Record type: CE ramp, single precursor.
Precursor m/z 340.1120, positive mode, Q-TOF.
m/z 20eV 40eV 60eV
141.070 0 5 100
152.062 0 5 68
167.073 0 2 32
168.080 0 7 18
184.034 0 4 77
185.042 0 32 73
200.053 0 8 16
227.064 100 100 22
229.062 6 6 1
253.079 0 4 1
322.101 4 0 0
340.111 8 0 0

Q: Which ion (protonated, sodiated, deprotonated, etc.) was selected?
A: [M+H]+
Q: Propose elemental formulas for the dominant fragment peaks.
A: 227.064 C13H11N2S+
Q: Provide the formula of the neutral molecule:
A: C18H17N3O2S
Q: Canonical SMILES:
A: c1cccc2cccc(-c3csc(NC(=O)C(C)NC(C)=O)n3)c12
